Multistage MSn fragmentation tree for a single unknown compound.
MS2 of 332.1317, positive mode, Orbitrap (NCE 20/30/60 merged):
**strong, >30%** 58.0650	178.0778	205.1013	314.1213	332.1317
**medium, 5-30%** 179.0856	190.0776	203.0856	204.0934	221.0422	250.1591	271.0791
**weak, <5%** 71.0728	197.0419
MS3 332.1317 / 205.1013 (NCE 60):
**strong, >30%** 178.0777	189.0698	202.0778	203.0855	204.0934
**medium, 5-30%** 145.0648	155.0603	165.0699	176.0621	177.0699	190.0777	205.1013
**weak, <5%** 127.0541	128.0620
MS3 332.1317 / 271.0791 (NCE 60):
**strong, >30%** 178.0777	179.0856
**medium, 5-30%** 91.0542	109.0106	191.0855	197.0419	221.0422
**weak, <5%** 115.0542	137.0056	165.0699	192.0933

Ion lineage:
C18H22NO3S+, minus C2H9NO3S gives C16H13+
C18H22NO3S+, minus C2H7NO gives C16H15O2S+
Which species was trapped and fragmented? [M+H]+. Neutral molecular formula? C18H21NO3S. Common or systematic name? 6-[2-(dimethylamino)ethyl]-6,11-dihydrodibenzo[b,e]thiepin-11-ol 5,5-dioxide. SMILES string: CN(C)CCC1c2ccccc2C(O)c2ccccc2S1(=O)=O.
